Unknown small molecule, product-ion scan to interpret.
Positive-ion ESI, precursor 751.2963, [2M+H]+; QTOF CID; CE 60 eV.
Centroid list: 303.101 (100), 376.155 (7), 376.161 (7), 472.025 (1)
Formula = C18H22ClN5O2
Smiles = O=C(CN1CCN(c2cnn(-c3ccccc3)c(=O)c2Cl)CC1)N(C)C
